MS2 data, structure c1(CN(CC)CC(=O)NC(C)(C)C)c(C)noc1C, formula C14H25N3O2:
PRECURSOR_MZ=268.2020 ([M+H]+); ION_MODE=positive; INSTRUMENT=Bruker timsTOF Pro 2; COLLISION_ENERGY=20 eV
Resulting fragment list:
101.071:3
103.087:9
110.060:86
115.086:2
159.149:100
167.119:3
171.150:6
268.203:12
